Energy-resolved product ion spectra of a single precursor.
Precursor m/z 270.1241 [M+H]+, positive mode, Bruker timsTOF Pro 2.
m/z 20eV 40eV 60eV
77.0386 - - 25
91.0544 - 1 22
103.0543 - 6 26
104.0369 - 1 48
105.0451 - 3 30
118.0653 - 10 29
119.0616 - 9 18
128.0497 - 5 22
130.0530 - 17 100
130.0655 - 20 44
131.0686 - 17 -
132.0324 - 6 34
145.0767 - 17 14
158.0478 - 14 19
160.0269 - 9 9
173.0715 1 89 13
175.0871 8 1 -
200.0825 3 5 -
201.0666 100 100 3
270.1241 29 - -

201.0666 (C11H9N2O2+) is most intense at low collision energy but is overtaken by 130.0530 (C8H6N2+) at high collision energy.
FRAGMENTS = 201.0666 C11H9N2O2+, 173.0715 C10H9N2O+, 158.0478 C9H6N2O+, 145.0767 C9H9N2+, 132.0324 C7H4N2O+, 130.0530 C8H6N2+, 119.0616 C7H7N2+, 105.0451 C6H5N2+
FORMULA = C15H15N3O2
SMILES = CC#CCNC(=O)c1ccc2[nH]c(=O)n(C3CC3)c2c1
